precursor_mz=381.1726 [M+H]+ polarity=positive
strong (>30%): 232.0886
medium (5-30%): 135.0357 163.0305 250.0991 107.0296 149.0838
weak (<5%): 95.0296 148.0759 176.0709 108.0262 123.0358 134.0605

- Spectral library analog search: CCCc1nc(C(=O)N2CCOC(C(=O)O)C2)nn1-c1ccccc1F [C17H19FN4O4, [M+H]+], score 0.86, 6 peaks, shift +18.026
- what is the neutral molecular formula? C21H21FN4O2
- Assigned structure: Cc1ccc2c(c1)OCCN2C(=O)c1nc(C(C)C)n(-c2cccc(F)c2)n1
- Which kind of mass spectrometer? Bruker timsTOF Pro 2
- CE: 40 eV
- CCS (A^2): 196.3
